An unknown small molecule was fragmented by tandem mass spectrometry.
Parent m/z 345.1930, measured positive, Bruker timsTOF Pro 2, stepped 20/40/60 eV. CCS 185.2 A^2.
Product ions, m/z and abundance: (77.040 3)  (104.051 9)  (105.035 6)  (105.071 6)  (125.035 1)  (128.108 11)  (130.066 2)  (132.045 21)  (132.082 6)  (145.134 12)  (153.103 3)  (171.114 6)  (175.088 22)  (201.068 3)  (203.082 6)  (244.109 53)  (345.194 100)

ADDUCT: [M+H]+
FORMULA: C18H24N4O3
SMILES: Cc1noc(-c2ccccc2)c1NC(=O)NCCN1CCC(O)CC1
